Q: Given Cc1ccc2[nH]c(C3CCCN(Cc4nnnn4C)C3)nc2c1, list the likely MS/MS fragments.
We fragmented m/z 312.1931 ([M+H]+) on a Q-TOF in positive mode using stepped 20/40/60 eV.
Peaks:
ProductMz	Intensity	assignment
159.092	1.00	C10H11N2+
228.150	0.64	C14H18N3+
312.194	0.40	C16H22N7+
185.108	0.22	C12H13N2+
106.065	0.07
96.081	0.06	C6H10N+
133.076	0.04	C8H9N2+
170.084	0.03	C11H10N2+
183.092	0.03	C12H11N2+
187.122	0.03	C12H15N2+
79.054	0.02	C6H7+
145.076	0.02	C9H9N2+
171.091	0.02	C11H11N2+
CCS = 173.4
